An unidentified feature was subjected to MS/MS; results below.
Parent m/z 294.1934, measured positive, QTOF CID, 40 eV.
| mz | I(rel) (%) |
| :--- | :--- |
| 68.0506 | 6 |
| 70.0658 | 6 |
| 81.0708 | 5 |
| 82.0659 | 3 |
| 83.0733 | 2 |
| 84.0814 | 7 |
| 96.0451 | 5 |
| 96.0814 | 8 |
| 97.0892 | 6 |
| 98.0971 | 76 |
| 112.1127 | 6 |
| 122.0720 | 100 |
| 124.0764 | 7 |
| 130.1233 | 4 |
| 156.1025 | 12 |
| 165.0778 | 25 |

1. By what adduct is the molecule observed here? [M+H]+
2. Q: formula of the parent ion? C14H24N5O2+
3. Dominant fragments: 165.0778 C7H9N4O+, 156.1025 C8H14NO2+, 122.0720 C6H8N3+, 98.0971 C6H12N+, 96.0814 C6H10N+
4. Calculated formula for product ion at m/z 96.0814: C6H10N+
5. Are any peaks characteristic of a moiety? 84.0814 = tetrahydropyridinium (piperidine type)
6. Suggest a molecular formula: C14H23N5O2
7. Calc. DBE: 6
8. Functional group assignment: methoxy, urea, piperidine
9. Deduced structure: COC1(C)CCCN(C(=O)NCc2nc(C3CC3)n[nH]2)C1
